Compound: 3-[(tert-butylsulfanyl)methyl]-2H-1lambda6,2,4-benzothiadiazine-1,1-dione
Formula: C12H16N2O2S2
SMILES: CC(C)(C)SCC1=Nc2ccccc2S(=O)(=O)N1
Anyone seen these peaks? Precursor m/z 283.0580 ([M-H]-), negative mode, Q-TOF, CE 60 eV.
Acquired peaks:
92.050 | 3; 115.030 | 8 = C7H3N2-; 116.037 | 8 = C7H4N2-; 117.045 | 100 = C7H5N2-; 130.053 | 16 = C8H6N2-; 132.033 | 14; 134.007 | 6 = C7H4NS-; 161.018 | 75 = C8H5N2S-; 181.007 | 4 = C7H5N2O2S-; 194.016 | 14 = C8H6N2O2S-; 224.979 | 4 = C8H5N2O2S2-
